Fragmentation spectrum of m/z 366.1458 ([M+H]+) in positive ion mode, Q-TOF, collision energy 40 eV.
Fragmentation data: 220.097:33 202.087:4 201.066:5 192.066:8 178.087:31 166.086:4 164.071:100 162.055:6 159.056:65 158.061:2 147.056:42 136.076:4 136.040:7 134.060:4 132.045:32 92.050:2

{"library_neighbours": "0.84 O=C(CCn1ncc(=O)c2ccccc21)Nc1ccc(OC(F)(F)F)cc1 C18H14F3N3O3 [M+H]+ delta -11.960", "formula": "C20H19N3O4", "groups": "amide; benzene ring", "smiles": "O=C(CCn1ncc(=O)c2ccccc21)Nc1ccc2c(c1)OCCCO2", "name": "N-(3,4-dihydro-2H-1,5-benzodioxepin-7-yl)-3-(4-oxo-1,4-dihydrocinnolin-1-yl)propanamide"}
